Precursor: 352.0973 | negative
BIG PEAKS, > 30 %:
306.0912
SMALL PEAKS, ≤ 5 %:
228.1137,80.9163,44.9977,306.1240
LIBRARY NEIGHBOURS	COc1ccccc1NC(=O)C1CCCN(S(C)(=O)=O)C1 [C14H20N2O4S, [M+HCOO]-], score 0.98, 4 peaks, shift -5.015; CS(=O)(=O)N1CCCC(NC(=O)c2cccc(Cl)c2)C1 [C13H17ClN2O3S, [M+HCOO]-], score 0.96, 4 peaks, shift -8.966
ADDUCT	[M+HCOO]-
CANDIDATE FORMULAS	C14H17N3O3S (+0.1 ppm), C12H19FNO5P (+2.0 ppm), C11H21ClF3NOS (+2.1 ppm), C15H10FN7 (+3.0 ppm); 24 CHNOPSFCl formulas within 5 ppm
FORMULA	C14H17N3O3S
SMILES	CS(=O)(=O)N1CCN(C(=O)c2cccc3cc[nH]c23)CC1
INSTRUMENT	Orbitrap ID-X
COLLISION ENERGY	NCE 15%
